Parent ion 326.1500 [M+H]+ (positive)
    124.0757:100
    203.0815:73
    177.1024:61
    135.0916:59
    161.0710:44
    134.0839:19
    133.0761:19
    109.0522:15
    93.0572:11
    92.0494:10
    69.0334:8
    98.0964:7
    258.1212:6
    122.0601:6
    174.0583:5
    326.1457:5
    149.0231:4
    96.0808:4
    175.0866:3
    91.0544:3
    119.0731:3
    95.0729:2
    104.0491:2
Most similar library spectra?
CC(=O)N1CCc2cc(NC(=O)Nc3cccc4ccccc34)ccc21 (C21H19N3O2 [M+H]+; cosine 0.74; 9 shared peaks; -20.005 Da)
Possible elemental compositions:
C9H21FN7O3P (-0.1 ppm), C18H19N3O3 (+0.3 ppm), C13H22F3N3OS (-2.6 ppm), C13H20ClN7O (+2.9 ppm), C13H28ClN3S2 (+4.3 ppm); 20 CHNOPSFCl formulas within 5 ppm
Q: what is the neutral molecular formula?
C18H19N3O3
What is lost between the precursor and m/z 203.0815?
C7H9NO
What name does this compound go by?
1-(1-acetylindolin-5-yl)-3-(4-methoxyphenyl)urea
Structure, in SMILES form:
COc1ccc(NC(=O)Nc2ccc3c(c2)CCN3C(C)=O)cc1
Instrument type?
Orbitrap ID-X
Energy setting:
45% (normalized)
